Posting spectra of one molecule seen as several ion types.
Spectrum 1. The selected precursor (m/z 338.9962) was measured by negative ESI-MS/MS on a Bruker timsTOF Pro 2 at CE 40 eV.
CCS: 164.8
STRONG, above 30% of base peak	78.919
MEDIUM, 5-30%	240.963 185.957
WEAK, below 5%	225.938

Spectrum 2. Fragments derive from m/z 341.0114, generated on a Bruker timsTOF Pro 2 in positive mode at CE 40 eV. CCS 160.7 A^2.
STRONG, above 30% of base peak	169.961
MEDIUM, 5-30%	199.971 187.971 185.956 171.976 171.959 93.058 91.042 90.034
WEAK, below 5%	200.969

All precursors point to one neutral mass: 340.0035 from 338.9962 as [M-H]-, 340.0041 from 341.0114 as [M+H]+.
Q: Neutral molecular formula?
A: C11H12BrF3N2O2
Q: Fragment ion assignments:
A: from the [M-H]- precursor, 240.963 C8H6BrN2O2-, 78.919 Br-
Q: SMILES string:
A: COc1ncc(Br)cc1CNC(=O)C(C)C(F)(F)F
Q: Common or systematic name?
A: N-[(5-bromo-2-methoxypyridin-3-yl)methyl]-3,3,3-trifluoro-2-methylpropanamide
